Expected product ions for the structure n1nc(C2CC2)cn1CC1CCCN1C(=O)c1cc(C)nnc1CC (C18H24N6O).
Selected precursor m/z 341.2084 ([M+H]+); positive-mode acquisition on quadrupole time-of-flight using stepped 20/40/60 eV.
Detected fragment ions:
mz,intensity
77.0397,10
91.0553,7
93.0707,6
121.0770,5
149.0719,6
204.1140,5
232.1455,100
341.2090,41
Ion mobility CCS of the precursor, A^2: 182.3
